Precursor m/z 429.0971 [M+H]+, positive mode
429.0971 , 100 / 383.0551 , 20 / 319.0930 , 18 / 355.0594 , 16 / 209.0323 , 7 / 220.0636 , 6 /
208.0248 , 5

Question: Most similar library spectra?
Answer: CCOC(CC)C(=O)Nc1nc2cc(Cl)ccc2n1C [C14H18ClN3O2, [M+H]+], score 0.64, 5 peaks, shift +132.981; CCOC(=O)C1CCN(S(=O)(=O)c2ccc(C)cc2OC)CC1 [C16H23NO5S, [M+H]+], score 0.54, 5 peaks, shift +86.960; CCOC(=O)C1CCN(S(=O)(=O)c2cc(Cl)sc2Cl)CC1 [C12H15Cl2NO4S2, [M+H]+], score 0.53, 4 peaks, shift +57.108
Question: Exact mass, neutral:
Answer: 428.0898
Question: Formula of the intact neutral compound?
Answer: C18H24N2O4S3
Question: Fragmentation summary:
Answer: 383.0551 C16H19N2O3S3+, 355.0594 C15H19N2O2S3+, 220.0636 C8H14NO4S+, 209.0323 C10H11NS2+, 208.0248 C10H10NS2+
Question: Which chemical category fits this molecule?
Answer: Piperidinecarboxylic acids and derivatives
Question: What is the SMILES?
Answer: CCOC(=O)C1CCCN(S(=O)(=O)c2cc(-c3nc(C)c(C)s3)sc2C)C1
Question: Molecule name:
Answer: ETHYL 1-{[5-(4,5-DIMETHYL-1,3-THIAZOL-2-YL)-2-METHYLTHIOPHEN-3-YL]SULFONYL}PIPERIDINE-3-CARBOXYLATE
Question: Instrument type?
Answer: Orbitrap ID-X
Question: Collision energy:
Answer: 20% (normalized)
